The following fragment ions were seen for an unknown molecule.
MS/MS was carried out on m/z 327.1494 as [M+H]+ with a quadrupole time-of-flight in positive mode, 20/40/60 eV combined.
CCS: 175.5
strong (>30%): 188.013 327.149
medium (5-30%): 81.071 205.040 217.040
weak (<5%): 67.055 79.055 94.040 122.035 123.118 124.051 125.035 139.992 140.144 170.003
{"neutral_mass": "326.1413", "precursor_ion": "C14H23N4O3S+", "fragments": "124.051 C5H6N3O+, 81.071 C6H9+, 79.055 C6H7+", "formula": "C14H22N4O3S", "rdbe": "6", "groups": "amide, sulfonamide, pyrazole", "smiles": "Cn1ncc(C(=O)NCCC2=CCCCCC2)c1S(N)(=O)=O", "name": "N-[2-(cyclohept-1-en-1-yl)ethyl]-1-methyl-5-sulfamoyl-1H-pyrazole-4-carboxamide"}
